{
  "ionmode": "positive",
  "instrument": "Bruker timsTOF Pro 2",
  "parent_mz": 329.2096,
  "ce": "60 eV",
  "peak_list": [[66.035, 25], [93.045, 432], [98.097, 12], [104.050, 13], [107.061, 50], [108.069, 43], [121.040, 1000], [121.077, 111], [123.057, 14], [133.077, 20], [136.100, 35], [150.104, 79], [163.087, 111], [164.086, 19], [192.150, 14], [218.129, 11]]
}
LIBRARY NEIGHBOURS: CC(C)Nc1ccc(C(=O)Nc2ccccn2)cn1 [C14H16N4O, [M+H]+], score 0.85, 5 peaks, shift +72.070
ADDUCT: [M+H]+
FORMULA: C17H24N6O
FRAGMENTS: 163.087 C9H11N2O+; 150.104 C8H12N3+; 136.100 C8H12N2+; 121.077 C7H9N2+; 121.040 C6H5N2O+; 108.069 C6H8N2+; 107.061 C6H7N2+; 93.045 C5H5N2+
SMILES: CC(C)Nc1ccc(C(=O)N2CCC(Cn3ccnn3)CC2)cn1
